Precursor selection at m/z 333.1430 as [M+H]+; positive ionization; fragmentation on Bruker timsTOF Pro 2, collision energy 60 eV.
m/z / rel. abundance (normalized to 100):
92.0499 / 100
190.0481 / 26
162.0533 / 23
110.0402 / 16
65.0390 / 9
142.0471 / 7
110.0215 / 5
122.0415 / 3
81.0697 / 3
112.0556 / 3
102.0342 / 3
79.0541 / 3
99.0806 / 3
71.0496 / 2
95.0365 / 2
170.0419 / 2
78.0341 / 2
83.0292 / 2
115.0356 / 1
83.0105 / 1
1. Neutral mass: 332.1348
2. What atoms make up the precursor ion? C15H20F3N2O3+
3. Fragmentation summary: 190.0481 C8H7F3NO+; 162.0533 C7H7F3N+; 92.0499 C6H6N+; 81.0697 C6H9+; 65.0390 C5H5+
4. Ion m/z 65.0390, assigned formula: C5H5+
5. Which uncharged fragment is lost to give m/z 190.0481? C7H13NO2
6. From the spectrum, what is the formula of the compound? C15H19F3N2O3
7. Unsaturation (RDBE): 6
8. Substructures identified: amide; pyridine; trifluoromethyl
9. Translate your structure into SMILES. CC1OCCCC1C(=O)NCc1cccnc1OCC(F)(F)F
